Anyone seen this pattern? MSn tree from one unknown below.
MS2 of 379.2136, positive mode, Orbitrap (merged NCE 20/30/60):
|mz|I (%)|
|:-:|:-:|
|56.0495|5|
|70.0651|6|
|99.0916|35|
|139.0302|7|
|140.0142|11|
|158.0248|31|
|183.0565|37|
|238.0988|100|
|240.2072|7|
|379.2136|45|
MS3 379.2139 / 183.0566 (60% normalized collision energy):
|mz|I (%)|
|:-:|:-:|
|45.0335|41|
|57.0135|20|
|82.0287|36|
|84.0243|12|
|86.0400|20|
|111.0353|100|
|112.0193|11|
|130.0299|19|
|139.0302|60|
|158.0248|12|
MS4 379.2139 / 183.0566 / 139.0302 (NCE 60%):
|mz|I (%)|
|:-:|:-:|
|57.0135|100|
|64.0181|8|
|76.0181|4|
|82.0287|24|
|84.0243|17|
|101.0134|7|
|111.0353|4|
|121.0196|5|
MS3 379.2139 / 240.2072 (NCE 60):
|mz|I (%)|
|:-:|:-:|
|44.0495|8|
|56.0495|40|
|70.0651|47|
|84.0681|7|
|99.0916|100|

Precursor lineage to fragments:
C19H28FN4O3+, minus C11H20N2O gives C8H8FN2O2+, minus C2H4O gives C6H4FN2O+
C19H28FN4O3+, minus C6H2FNO2 gives C13H26N3O+
adduct: [M+H]+
formula: C19H27FN4O3
smiles: CC1CCC(NC(=O)CN2CCN(C(=O)c3cc(F)c[nH]c3=O)CC2)CC1
